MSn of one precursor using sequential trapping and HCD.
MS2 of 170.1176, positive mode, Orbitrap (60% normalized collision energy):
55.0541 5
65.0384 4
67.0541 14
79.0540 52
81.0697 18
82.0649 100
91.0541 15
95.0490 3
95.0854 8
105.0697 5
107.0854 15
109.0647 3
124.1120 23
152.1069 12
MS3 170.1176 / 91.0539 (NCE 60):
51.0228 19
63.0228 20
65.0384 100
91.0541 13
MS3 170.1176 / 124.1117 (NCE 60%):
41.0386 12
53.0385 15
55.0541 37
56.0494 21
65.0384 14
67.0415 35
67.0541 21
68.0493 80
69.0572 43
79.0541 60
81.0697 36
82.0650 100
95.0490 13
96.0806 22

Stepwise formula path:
C9H16NO2+, minus C2H9NO2 gives C7H7+
C9H16NO2+, minus CH2O2 gives C8H14N+
Question: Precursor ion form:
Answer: [M+H]+
Question: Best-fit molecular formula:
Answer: C9H15NO2
Question: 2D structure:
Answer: O=C(O)C1CCC2CCNC2C1
